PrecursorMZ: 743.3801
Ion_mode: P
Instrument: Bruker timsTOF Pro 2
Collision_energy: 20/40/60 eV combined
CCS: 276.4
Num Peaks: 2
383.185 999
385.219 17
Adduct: [2M+Na]+
Formula: C22H24N4O
Fragments: 383.185 C22H24N4NaO+
